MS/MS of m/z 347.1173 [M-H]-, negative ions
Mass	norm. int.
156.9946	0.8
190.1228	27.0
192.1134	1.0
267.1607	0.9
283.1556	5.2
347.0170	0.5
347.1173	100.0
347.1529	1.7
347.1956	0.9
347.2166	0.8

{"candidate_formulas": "C15H24O7S (+0.9 ppm), C16H20N4O3S (-3.0 ppm), C14H19F3N4OS (+4.0 ppm); 43 CHNOPSFCl formulas within 5 ppm", "formula": "C16H20N4O3S", "smiles": "O=S(=O)(Nc1ncccn1)c1ccc(NC(=O)C(C)(C)CC)cc1", "instrument": "Orbitrap ID-X", "collision_energy": "20% (normalized)"}
